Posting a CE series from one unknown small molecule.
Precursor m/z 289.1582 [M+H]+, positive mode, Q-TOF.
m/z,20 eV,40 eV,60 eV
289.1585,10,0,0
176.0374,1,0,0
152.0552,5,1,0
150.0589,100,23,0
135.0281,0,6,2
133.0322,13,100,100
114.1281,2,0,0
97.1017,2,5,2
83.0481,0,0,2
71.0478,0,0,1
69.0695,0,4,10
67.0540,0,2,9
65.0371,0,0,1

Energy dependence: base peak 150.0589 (C5H12NO2S+) at low CE -> 133.0322 (C5H9O2S+) at high CE.
- Can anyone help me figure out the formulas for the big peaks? 150.0589 C5H12NO2S+; 133.0322 C5H9O2S+; 69.0695 C5H9+
- Best-fit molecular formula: C13H24N2O3S
- SMILES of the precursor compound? CC1(CNC(=O)NCC2CCS(=O)(=O)C2)CCCC1
